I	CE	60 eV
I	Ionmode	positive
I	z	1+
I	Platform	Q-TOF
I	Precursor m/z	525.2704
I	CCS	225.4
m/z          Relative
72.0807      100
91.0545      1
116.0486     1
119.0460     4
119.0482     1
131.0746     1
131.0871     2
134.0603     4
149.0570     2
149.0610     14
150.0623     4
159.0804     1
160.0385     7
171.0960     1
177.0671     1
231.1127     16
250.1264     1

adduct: [2M+H]+
formula: C14H18N2O3
fragments: 231.1127 C13H15N2O2+; 160.0385 C9H6NO2+; 149.0610 C9H9O2+; 134.0603 C8H8NO+; 72.0807 C4H10N+
groups: ester, methoxy, urea, benzene ring
name: methyl 3-({[(2-methylcyclopropyl)carbamoyl]amino}methyl)benzoate
smiles: COC(=O)c1cccc(CNC(=O)NC2CC2C)c1
